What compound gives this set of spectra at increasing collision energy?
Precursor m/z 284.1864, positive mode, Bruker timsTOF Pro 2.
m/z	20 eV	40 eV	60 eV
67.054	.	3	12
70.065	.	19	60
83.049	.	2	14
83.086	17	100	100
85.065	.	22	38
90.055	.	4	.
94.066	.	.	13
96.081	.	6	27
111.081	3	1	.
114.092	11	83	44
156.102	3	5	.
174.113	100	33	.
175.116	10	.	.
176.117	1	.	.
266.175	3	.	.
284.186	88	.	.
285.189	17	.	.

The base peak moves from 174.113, C8H16NO3+, at the lowest energy to 83.086, C6H11+, at the highest.
adduct	[M+H]+
fragments	174.113 C8H16NO3+; 114.092 C6H12NO+; 96.081 C6H10N+; 94.066 C6H8N+; 85.065 C5H9O+; 83.086 C6H11+; 83.049 C5H7O+; 70.065 C4H8N+
formula	C15H25NO4
smiles	O=C(O)CCN(CC1CCCO1)C(=O)C1CCCCC1
